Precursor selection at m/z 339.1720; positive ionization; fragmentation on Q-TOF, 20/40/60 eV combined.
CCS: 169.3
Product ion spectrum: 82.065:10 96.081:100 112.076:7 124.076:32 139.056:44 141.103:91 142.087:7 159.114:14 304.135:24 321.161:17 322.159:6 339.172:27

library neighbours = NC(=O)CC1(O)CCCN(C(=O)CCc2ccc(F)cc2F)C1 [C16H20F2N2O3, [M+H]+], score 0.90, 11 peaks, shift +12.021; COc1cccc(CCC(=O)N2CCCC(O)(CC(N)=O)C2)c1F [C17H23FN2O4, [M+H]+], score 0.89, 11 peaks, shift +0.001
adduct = [M+H]+
formula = C17H23FN2O4
precursor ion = C17H24FN2O4+
smiles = COc1ccc(CCC(=O)N2CCCC(O)(CC(N)=O)C2)cc1F
